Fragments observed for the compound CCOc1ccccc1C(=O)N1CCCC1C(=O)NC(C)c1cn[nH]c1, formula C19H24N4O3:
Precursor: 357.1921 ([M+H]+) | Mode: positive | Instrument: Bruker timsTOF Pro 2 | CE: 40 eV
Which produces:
m=149.060 h=100, m=121.065 h=43 "C8H9O+", m=121.029 h=34 "C7H5O2+", m=95.060 h=10, m=103.052 h=8, m=91.053 h=6, m=95.057 h=6, m=131.051 h=5 "C9H7O+", m=131.055 h=5, m=93.069 h=4, m=105.060 h=3 "C7H7N+", m=77.037 h=3, m=161.099 h=3, m=218.115 h=2
CCS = 187.8
